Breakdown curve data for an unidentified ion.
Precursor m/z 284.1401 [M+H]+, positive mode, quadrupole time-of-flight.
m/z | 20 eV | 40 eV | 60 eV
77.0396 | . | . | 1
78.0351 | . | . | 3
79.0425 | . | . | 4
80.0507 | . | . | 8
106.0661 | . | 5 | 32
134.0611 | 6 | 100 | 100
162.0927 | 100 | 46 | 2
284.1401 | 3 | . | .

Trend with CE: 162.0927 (C10H12NO+) dominant early, 134.0611 (C8H8NO+) dominant late.
- Which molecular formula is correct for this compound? C16H17N3O2
- Translate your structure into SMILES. c1cnccc1C1OCCCC1NC(=O)c1ccccn1
- Common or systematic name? N-[(2R,3S)-2-(pyridin-4-yl)oxan-3-yl]pyridine-2-carboxamide
